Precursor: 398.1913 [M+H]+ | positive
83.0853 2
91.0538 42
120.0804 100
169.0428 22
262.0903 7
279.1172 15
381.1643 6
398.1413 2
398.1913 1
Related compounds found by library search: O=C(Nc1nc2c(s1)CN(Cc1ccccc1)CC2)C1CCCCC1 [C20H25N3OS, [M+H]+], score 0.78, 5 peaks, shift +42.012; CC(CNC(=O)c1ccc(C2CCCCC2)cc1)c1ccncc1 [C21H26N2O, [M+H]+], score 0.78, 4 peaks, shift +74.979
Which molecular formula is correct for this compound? C22H27N3O2S
Which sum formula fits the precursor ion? C22H28N3O2S+
Exercise: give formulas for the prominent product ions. 381.1643 C22H25N2O2S+; 262.0903 C14H16NO2S+; 169.0428 C7H9N2OS+; 91.0538 C7H7+
In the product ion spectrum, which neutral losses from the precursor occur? H3N (ammonia) to 381.1643
Diagnostic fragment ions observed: 91.0538 = benzyl/tropylium
Can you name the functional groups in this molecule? amide; tertiary amine; benzene ring; thiophene
Candidate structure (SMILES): NC(=O)c1c(NC(=O)C2CCCCC2)sc2c1CCN(Cc1ccccc1)C2
Which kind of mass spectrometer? Orbitrap ID-X
Which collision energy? NCE 30%
